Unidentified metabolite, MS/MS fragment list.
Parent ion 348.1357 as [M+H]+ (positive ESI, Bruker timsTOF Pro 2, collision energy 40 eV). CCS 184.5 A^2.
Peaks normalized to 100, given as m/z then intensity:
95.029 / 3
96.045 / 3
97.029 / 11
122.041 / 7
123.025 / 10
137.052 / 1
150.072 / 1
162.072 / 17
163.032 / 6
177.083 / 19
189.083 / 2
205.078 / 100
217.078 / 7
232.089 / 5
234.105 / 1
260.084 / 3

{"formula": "C17H18FN3O4", "smiles": "CC1(c2nnc(-c3cccc(F)c3)o2)CN(C(=O)C2(O)CCOC2)C1"}
